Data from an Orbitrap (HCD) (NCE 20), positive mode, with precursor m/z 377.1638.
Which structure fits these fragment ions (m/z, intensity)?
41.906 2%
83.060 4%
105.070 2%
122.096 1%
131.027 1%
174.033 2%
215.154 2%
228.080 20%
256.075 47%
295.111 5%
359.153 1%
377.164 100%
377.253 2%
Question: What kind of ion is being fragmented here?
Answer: [M+H]+
Question: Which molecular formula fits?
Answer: C18H24N4O3S
Question: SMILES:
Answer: Cn1cnc(S(=O)(=O)N2CCC(C(=O)NCCc3ccccc3)CC2)c1
